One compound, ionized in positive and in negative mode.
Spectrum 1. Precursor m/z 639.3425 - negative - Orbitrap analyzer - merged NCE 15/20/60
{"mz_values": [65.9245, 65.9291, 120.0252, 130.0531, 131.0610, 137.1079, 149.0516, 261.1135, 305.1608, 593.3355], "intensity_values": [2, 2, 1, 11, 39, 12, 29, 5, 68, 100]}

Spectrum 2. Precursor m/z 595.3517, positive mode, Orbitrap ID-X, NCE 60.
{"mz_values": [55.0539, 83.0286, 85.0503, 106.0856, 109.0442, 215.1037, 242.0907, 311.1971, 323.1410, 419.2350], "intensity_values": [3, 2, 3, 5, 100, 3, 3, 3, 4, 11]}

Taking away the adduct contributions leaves 594.3443 from 639.3425 as [M+HCOO]-, 594.3444 from 595.3517 as [M+H]+.
Identify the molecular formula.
C31H43FN8O3
Determine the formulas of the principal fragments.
from the [M+H]+ precursor, 419.2350 C24H28FN6+, 323.1410 C17H16FN6+, 109.0442 C7H6F+, 106.0856 C4H12NO2+
Compound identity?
AP-III-a4
Write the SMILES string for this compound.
C(COCCOCCN)NC(=O)Cc1ccc(Nc2nc(NCc3ccc(F)cc3)nc(NCC3CCCCC3)n2)cc1
